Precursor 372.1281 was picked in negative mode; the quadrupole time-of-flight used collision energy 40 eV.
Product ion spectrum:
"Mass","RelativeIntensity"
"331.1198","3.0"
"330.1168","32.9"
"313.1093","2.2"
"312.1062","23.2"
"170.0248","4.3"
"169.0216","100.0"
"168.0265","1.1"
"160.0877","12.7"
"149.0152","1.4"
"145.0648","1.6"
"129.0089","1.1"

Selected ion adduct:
[M-H]-
Identify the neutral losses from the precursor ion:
C2H2O (ketene) to 330.1168
Formula:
C18H17F2N5O2
SMILES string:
CC(=O)Nc1cc(F)c(F)cc1NC(=O)c1cc(C)nc2c1c(C)nn2C
